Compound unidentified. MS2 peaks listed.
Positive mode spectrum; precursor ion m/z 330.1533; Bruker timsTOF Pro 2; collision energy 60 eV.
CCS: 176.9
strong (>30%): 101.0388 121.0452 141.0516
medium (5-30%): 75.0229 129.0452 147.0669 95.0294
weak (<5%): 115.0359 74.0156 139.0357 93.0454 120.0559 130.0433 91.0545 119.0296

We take [M+H]+, so the intact neutral weighs 330.1533 - 1.0073 = 329.1460 Da.
Tolerance 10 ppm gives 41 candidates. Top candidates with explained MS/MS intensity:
C14H18F3N5O -1.0 ppm, 99%
C17H17F2N5 +2.5 ppm, 99%
C16H22ClF2N3 -3.1 ppm, 91%
C14H21F2N5S -7.7 ppm, 99%
Rather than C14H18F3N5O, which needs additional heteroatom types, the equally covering C17H17F2N5 is selected (+2.5 ppm, RDBE 11).
Going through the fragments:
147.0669 C7H7N4+, loss of C10H11F2N
141.0516 C8H7F2+, loss of C9H11N5
129.0452 C8H5N2+, loss of C9H13F2N3
121.0452 C8H6F+, loss of C9H12FN5
101.0388 C8H5+, loss of C9H13F2N5
95.0294 C6H4F+, loss of C11H14FN5
75.0229 C6H3+, loss of C11H15F2N5
Product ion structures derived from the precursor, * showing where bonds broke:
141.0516 *C(C)c1ccc(F)cc1F
In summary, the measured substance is CC(c1ccc(F)cc1F)N1CCN(c2nccnc2C#N)CC1, of composition C17H17F2N5.
